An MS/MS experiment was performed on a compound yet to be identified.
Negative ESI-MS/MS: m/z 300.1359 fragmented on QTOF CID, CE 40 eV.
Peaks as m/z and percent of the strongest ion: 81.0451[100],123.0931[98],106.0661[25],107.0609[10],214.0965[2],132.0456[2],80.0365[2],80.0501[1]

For [M-H]- the neutral molecule weighs 300.1359 + 1.0073 = 301.1432.
Neutral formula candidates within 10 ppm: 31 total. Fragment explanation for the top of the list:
C9H19N9OS -0.5 ppm, 99%
C16H19N3O3 +1.8 ppm, 100%
C10H20N7O2P +5.2 ppm, 100%
C14H16FN7 -6.5 ppm, 100%
C9H16FN9O2 +6.9 ppm, 100%
Tie-break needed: C16H19N3O3 = C14H16FN7 on fragment coverage. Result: C16H19N3O3 (+1.8 ppm, RDBE 9).
Going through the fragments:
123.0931 C7H11N2-, loss of C9H7NO3
107.0609 C6H7N2-, loss of C10H11NO3
106.0661 C7H8N-, loss of C9H10N2O3
81.0451 C4H5N2-, loss of C12H13NO3
Fragmentation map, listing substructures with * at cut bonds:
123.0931 *c1cnn(C(C)C)c1C
106.0661 *Cc1ccccc1N*
81.0451 *c1cnn(*)c1C
Result: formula C16H19N3O3, SMILES Cc1c(C(=O)Nc2ccccc2CC(=O)O)cnn1C(C)C
